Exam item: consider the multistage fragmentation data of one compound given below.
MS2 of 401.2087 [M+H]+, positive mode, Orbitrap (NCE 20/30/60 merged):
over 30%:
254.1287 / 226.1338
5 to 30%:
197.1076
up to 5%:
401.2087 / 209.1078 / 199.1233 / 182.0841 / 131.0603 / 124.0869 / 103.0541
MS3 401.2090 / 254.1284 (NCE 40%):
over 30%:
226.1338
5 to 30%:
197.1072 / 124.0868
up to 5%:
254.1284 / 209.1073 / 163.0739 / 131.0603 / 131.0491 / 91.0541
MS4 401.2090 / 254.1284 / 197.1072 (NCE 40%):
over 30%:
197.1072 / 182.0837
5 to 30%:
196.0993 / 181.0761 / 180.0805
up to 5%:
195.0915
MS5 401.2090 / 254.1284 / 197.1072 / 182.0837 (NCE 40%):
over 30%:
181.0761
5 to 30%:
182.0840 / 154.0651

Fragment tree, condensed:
C23H25N6O+, minus C8H9N3 gives C15H16N3O+, minus C2H3NO gives C13H13N2+, minus CH3 gives C12H10N2+
Formula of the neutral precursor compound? C23H24N6O
Tentative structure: Cc1cc(C)nc(NC(Cc2ccccc2)C(=O)NCc2nc3ccccc3[nH]2)n1
